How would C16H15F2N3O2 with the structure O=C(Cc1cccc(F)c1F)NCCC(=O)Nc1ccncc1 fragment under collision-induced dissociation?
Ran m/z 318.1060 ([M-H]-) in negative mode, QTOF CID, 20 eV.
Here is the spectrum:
{93.046, 9.2}
{127.037, 4.6}
{147.056, 8.5}
{150.036, 9.2}
{164.083, 100.0}
{190.062, 5.7}
{318.106, 17.8}
